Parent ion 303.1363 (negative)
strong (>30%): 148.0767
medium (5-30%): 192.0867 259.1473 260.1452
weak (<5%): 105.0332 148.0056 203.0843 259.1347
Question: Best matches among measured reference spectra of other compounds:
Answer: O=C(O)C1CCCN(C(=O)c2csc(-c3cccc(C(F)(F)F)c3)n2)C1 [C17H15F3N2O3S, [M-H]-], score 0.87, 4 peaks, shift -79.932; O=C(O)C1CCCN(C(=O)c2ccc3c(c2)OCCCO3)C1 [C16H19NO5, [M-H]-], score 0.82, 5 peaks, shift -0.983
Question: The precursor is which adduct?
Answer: [M-H]-
Question: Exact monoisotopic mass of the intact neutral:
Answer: 304.1423
Question: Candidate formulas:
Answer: C16H20N2O4 (+4.2 ppm), C10H21N6O3P (+7.6 ppm), C7H19F3N8S (+10.0 ppm); 32 CHNOPSFCl formulas within 10 ppm
Question: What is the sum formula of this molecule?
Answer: C16H20N2O4
Question: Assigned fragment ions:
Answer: 259.1473 C15H19N2O2-; 203.0843 C11H11N2O2-; 148.0767 C9H10NO-
Question: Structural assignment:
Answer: CC(=O)NCc1ccc(C(=O)N2CCC(C)(C(=O)O)C2)cc1
Question: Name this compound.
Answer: 1-[4-(acetamidomethyl)benzoyl]-3-methylpyrrolidine-3-carboxylic acid
Question: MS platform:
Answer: Bruker timsTOF Pro 2
Question: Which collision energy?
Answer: 40 eV
Question: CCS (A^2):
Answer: 179.8
